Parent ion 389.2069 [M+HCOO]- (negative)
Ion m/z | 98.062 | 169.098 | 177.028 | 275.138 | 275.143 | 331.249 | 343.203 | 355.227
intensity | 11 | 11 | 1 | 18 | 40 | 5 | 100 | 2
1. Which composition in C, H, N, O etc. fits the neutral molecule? C20H28N2O3
2. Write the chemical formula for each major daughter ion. 343.203 C20H27N2O3-; 275.138 C15H19N2O3-; 98.062 C5H8NO-
3. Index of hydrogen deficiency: 8
4. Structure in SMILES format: CC1CC1C(=O)NCCC(=O)NCc1ccccc1OC1CCCC1
5. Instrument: Bruker timsTOF Pro 2
6. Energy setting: 20/40 eV combined
7. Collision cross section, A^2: 194.1
